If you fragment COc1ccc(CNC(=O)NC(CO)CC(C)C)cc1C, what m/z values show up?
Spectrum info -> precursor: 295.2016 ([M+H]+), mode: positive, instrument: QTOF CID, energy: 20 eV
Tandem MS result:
30-100%: m/z 118.1236 [C6H16NO+], 135.0811 [C9H11O+]
5-30%: m/z 83.0856 [C6H11+]
0-5%: m/z 295.2034 [C16H27N2O3+]
